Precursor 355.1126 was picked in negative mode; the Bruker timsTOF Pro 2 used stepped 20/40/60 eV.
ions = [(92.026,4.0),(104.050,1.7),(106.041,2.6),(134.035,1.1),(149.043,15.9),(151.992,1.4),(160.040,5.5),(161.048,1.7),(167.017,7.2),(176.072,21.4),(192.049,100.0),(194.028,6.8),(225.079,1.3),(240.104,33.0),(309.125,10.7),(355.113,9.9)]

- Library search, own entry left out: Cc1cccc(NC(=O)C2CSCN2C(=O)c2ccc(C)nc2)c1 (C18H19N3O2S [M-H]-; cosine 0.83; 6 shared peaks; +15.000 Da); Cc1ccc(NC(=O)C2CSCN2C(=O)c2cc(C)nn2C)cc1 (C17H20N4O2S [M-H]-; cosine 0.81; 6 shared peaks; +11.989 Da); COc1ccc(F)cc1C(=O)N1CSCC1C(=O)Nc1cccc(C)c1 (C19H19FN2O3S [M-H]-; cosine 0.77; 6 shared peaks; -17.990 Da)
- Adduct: [M-H]-
- Possible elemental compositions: C19H20N2O3S (+1.2 ppm), C14H21ClN6OS (+3.6 ppm), C9H15F3N8O4 (+8.5 ppm); 99 CHNOPSFCl formulas within 10 ppm
- Give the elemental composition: C19H20N2O3S
- What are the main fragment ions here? 309.125 C18H17N2O3-; 192.049 C10H10NOS-; 176.072 C10H10NO2-
- Candidate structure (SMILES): COc1ccc(C(=O)N2CSCC2C(=O)NCc2ccccc2)cc1
